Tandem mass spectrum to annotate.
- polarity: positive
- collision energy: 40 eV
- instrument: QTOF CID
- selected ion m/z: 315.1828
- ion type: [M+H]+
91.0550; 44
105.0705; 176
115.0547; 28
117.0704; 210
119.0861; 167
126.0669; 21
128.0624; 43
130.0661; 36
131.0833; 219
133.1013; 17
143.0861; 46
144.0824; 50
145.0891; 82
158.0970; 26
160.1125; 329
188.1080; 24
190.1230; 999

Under [M+H]+, neutral M equals 315.1828 - 1.0073 = 314.1755 Da.
Elemental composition C17H22N4O2 (+4.0 ppm, RDBE 9), picked from 26 formulas within 10 ppm.
Subformula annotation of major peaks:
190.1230 C12H16NO+, loss of C5H7N3O
160.1125 C11H14N+, loss of C6H9N3O2
119.0861 C9H11+, loss of C8H12N4O2
117.0704 C9H9+, loss of C8H14N4O2
105.0705 C8H9+, loss of C9H14N4O2
Pretty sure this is Cc1ccccc1C1CN(Cc2nnc3n2CCOC3)CCO1 - formula checks out as C17H22N4O2.
